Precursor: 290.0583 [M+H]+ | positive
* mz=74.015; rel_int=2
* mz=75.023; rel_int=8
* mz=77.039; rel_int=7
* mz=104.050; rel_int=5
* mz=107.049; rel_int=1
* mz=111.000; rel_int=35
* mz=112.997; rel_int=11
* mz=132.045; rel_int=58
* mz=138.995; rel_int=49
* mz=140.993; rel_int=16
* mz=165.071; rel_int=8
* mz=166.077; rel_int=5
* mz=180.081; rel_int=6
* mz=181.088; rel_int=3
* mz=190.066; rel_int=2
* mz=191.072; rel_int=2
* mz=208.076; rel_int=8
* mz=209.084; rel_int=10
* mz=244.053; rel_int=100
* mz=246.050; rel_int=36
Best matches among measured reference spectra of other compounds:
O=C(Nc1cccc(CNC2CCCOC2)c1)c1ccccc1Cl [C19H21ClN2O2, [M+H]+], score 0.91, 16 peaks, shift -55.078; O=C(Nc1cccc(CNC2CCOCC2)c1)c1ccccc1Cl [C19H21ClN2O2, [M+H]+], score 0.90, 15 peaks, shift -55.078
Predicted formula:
C15H12ClNO3
Diagnostic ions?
77.039 = phenyl
Predicted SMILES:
O=C(O)Cc1cccc(NC(=O)c2ccccc2Cl)c1
Which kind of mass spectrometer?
Bruker timsTOF Pro 2
CE:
stepped 20/40/60 eV
CCS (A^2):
160.9
